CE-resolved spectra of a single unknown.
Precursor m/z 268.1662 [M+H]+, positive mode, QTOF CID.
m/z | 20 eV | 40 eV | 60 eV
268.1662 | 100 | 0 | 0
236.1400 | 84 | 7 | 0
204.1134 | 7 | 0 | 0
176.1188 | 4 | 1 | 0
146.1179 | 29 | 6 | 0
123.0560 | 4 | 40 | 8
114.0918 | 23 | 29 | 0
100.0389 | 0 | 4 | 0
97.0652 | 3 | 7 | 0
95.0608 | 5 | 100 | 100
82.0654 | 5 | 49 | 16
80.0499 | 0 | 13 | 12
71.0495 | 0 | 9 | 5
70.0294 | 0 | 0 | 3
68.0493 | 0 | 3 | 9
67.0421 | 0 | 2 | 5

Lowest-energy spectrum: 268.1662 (C13H22N3O3+) on top. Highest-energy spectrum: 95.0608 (C5H7N2+) on top.
Question: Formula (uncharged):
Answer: C13H21N3O3
Question: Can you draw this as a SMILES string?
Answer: COCC1CC(OC)CN1C(=O)Cc1ccnn1C
